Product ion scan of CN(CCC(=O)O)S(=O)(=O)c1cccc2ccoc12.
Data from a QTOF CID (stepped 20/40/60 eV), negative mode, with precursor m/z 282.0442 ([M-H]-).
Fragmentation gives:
210.0234;1.00 [C9H8NO3S-],146.0613;0.13,144.0455;0.03,117.0346;0.08 [C8H5O-]
Collision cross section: 161.3
